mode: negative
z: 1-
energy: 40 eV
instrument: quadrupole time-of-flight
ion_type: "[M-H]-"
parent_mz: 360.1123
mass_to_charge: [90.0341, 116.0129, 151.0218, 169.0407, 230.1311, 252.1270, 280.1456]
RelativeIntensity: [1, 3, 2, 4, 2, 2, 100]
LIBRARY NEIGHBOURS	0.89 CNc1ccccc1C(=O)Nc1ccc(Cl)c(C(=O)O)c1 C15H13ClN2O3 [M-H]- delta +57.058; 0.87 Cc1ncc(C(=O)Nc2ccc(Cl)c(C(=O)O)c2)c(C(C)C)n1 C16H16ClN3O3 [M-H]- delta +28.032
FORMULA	C18H20ClN3O3
SMILES	Cn1cc(C(=O)Nc2ccc(Cl)c(C(=O)O)c2)c(C2CCCCC2)n1
